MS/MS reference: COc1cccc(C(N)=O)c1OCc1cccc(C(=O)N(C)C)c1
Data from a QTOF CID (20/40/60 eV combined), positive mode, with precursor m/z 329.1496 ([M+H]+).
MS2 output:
91.0544,64 C7H7+
119.0496,100 C8H7O+
151.0400,22 C8H7O3+
162.0921,51 C10H12NO+
179.1185,9
267.0653,9 C16H11O4+
284.0922,8 C16H14NO4+
312.1236,25 C18H18NO4+
Collision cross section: 169.3
